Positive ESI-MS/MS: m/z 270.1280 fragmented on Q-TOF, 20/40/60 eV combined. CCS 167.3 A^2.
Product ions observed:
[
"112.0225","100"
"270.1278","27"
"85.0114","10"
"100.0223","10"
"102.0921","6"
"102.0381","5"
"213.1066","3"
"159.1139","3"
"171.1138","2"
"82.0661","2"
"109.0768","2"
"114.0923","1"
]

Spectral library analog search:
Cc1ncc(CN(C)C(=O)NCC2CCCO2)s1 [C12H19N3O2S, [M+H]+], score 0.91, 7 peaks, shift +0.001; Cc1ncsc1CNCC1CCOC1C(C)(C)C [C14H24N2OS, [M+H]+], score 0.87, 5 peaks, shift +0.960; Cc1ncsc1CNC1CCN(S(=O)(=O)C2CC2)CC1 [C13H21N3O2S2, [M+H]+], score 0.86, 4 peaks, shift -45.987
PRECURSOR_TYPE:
[M+H]+
Which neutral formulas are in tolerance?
C12H16F5N (+1.6 ppm), C12H19N3O2S (+3.4 ppm), C9H17F2N3O4 (+7.5 ppm); 19 CHNOPSFCl formulas within 10 ppm
Anyone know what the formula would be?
C12H19N3O2S
Determine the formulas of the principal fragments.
112.0225 C5H6NS+; 102.0921 C5H12NO+; 100.0223 C4H6NS+
Which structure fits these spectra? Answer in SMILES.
Cc1ncsc1CN(C)C(=O)NCC1CCCO1
